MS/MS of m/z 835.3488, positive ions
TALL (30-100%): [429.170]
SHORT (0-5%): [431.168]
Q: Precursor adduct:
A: [2M+Na]+
Q: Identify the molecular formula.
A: C23H23FN4O2
Q: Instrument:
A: Bruker timsTOF Pro 2
Q: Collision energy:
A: 20/40/60 eV combined
Q: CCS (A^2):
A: 282.2
